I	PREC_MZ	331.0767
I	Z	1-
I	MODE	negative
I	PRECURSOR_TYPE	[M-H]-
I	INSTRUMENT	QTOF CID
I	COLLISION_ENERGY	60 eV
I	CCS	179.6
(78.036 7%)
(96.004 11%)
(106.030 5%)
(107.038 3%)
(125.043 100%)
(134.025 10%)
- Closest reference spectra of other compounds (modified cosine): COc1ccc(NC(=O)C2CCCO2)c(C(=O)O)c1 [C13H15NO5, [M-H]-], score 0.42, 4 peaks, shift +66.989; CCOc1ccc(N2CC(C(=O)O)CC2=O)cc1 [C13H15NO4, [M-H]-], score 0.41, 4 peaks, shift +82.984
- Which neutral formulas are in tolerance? C13H23ClF2OS2 (-2.2 ppm), C16H16N2O4S (+2.7 ppm), C10H17N6O3PS (+5.8 ppm); 89 CHNOPSFCl formulas within 10 ppm
- Molecular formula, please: C16H16N2O4S
- Product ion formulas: 134.025 C7H4NO2-, 96.004 C5H4S-, 78.036 C5H4N-
- Canonical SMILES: C1CCC(c2ncsc2C(=O)Nc2ccc(O)c(C(=O)O)c2)C1
